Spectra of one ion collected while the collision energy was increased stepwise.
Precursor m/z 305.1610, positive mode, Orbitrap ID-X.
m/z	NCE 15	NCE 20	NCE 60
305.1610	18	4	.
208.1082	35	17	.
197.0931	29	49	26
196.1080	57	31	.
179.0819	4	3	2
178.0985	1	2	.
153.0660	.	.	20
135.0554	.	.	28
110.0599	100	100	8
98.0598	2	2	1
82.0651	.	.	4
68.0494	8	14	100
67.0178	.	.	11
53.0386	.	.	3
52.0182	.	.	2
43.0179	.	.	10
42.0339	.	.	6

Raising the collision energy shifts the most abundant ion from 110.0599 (C6H8NO+) to 68.0494 (C4H6N+).
ADDUCT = [M+H]+
FORMULA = C15H20N4O3
SMILES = Cc1noc(C)c1CNC(=O)c1n[nH]c2c1CC(C)OC2C
